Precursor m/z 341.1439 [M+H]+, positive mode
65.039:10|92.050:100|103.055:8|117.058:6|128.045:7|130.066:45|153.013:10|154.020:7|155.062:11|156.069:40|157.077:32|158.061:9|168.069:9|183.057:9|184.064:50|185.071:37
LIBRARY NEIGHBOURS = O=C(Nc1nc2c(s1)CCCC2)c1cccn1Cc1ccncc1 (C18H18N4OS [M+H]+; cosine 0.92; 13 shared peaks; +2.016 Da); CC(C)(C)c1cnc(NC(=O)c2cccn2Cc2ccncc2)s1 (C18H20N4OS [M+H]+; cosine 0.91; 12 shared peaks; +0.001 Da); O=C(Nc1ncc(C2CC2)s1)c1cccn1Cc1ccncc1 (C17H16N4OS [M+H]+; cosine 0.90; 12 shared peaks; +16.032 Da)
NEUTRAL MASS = 340.1358
CANDIDATE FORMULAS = C13H24O10 (-1.0 ppm), C18H20N4OS (+2.5 ppm), C15H18F2N4O3 (+5.7 ppm), C7H17F5N8O2 (-8.3 ppm), C8H21F4N6O2P (-9.8 ppm); 61 CHNOPSFCl formulas within 10 ppm
FORMULA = C18H20N4OS
FRAGMENTS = 184.064 C11H8N2O+, 156.069 C10H8N2+, 92.050 C6H6N+
SMILES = CCC(C)c1csc(NC(=O)c2cccn2Cc2ccncc2)n1
INSTRUMENT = Bruker timsTOF Pro 2
COLLISION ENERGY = 60 eV
CCS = 183.6
